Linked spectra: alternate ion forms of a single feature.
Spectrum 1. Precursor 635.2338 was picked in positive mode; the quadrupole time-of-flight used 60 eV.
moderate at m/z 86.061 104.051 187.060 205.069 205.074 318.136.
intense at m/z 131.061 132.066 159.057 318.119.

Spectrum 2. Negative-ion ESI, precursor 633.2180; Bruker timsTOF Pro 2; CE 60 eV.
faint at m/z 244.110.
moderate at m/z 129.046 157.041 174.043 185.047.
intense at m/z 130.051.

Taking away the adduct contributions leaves 317.1133 from 635.2338 as [2M+H]+; 317.1126 from 633.2180 as [2M-H]-.
FORMULA: C14H15N5O4
FRAGMENTS: from the [2M+H]+ precursor, 318.119 C14H16N5O4+; 104.051 C7H6N+; 86.061 C4H8NO+
SMILES: O=C(O)C1COCCN1C(=O)Cc1ccc(-n2cnnn2)cc1
